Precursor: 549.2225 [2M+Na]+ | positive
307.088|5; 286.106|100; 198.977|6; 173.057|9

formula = C14H17NO4
smiles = O=C(O)C1COCCN1C(=O)CCc1ccccc1
instrument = Bruker timsTOF Pro 2
collision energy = 40 eV
ccs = 210.5
